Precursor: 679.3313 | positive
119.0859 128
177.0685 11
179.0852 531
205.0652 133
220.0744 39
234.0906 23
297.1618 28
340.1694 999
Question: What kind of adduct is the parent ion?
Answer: [2M+H]+
Question: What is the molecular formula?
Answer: C16H25N3O3S
Question: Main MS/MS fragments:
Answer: 220.0744 C7H14N3O3S+, 179.0852 C6H15N2O2S+, 119.0859 C9H11+
Question: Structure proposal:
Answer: CCc1ccccc1CNC(=O)N1CCC(CS(N)(=O)=O)CC1
Question: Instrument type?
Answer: Bruker timsTOF Pro 2
Question: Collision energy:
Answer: 40 eV
Question: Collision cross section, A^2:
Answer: 249.2
